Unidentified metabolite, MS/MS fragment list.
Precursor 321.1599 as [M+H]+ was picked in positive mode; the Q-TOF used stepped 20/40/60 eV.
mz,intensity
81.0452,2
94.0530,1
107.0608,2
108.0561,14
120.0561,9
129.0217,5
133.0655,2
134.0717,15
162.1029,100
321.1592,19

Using [M+H]+, the arithmetic 321.1599 - 1.0073 gives 320.1526 Da for M.
10 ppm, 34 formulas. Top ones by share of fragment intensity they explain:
C20H20N2O2 +0.5 ppm, 100%
C13H20N8S -1.7 ppm, 100%
C15H21ClN6 +3.1 ppm, 100%
The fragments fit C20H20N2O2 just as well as C15H21ClN6, but the true formula is C15H21ClN6 (+3.1 ppm, RDBE 8).
Working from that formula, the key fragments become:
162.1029 C9H12N3+, loss of C6H10ClN3
134.0717 C7H8N3+, loss of C8H14ClN3
129.0217 C5H6ClN2+, loss of C10H16N4
120.0561 C6H6N3+, loss of C9H16ClN3
108.0561 C5H6N3+, loss of C10H16ClN3
Which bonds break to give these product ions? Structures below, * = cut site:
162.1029 *C1CCCN(c2cccnn2)C1
129.0217 *Cc1nn(C)cc1Cl
Conclusion: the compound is CN(Cc1nn(C)cc1Cl)C1CCCN(c2cccnn2)C1, formula C15H21ClN6.
